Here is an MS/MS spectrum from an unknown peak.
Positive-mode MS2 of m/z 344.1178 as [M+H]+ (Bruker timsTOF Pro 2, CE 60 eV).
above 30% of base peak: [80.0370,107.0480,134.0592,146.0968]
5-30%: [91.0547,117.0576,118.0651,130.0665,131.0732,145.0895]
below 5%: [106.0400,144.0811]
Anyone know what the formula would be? C16H17N5O2S. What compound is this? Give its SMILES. CN1CCCc2ccc(S(=O)(=O)Nc3ccc4nncn4c3)cc21.
